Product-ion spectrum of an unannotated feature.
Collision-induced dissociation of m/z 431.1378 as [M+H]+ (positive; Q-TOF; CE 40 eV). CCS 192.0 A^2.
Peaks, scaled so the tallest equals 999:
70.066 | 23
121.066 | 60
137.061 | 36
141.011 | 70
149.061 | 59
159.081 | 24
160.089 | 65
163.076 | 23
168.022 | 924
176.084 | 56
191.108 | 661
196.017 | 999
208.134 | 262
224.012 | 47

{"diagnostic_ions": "70.066 = pyrrolinium (proline/pyrrolidine immonium)", "formula": "C22H23ClN2O5", "smiles": "COc1ccc(OC)c(C2CCCN2C(=O)CN2C(=O)COc3ccc(Cl)cc32)c1", "name": "6-chloro-4-{2-[2-(2,5-dimethoxyphenyl)pyrrolidin-1-yl]-2-oxoethyl}-3,4-dihydro-2H-1,4-benzoxazin-3-one"}
